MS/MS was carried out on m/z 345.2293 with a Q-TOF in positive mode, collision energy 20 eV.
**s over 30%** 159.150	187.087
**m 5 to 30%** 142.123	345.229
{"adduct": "[M+H]+", "formula": "C19H28N4O2", "fragments": "187.087 C11H11N2O+, 159.150 C8H19N2O+, 142.123 C8H16NO+", "rdbe": "8", "smiles": "COc1ccc(-c2n[nH]cc2CNCCN2CC(C)OC(C)C2)cc1"}
